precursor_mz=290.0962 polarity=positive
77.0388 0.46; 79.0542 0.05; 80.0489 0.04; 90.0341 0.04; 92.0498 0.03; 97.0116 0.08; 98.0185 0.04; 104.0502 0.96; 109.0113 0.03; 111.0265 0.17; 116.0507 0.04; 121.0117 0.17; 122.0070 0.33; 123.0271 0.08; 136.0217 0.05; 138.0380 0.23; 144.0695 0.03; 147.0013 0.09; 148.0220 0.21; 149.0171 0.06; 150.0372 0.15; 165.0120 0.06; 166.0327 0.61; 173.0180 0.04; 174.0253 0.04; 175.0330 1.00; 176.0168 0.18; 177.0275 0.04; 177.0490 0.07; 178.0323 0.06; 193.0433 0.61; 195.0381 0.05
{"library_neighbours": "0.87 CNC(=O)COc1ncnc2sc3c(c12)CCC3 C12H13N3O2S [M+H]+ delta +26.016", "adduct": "[M+H]+", "candidate_formulas": "C14H12F5N (-0.2 ppm), C14H15N3O2S (+1.5 ppm), C11H13F6NO (-4.2 ppm), C6H20ClN7S2 (-7.2 ppm); 42 CHNOPSFCl formulas within 10 ppm", "formula": "C14H15N3O2S", "precursor_ion": "C14H16N3O2S+", "fragments": "193.0433 C9H9N2OS+; 177.0490 C9H9N2S+; 176.0168 C9H6NOS+; 175.0330 C9H7N2S+; 147.0013 C7H3N2S+", "groups": "amide, thiophene, pyrimidine", "smiles": "C=CCNC(=O)COc1ncnc2sc3c(c12)CCC3", "name": "N-(prop-2-en-1-yl)-2-{7-thia-9,11-diazatricyclo[6.4.0.0,2,6]dodeca-1(12),2(6),8,10-tetraen-12-yloxy}acetamide", "instrument": "Bruker timsTOF Pro 2", "collision_energy": "60 eV", "ccs": "169.3"}
